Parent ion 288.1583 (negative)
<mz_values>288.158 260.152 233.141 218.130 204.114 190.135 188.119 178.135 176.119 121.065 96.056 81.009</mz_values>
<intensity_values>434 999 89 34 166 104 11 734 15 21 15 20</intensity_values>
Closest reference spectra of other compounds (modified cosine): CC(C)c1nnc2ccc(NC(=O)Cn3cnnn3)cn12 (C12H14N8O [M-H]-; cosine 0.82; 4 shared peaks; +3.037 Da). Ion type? [M-H]-. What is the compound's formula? C13H19N7O. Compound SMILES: O=C(Cn1cnnn1)Nc1cc(C2CCCCCC2)[nH]n1. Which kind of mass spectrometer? Bruker timsTOF Pro 2. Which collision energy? stepped 20/40/60 eV. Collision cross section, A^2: 174.8.
